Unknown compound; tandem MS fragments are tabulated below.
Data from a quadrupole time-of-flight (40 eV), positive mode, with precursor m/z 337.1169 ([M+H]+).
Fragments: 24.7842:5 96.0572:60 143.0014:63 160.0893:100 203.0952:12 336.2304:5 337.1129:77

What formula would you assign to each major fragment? 143.0014 C5H4ClN2O+, 96.0572 C4H6N3+
Molecular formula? C14H17ClN6O2
Propose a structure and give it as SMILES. Cn1ncc(Cl)c1C(=O)NC1CCOCC1Nc1ccncn1
So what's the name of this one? 4-chloro-1-methyl-N-[(3S,4S)-3-[(pyrimidin-4-yl)amino]oxan-4-yl]-1H-pyrazole-5-carboxamide
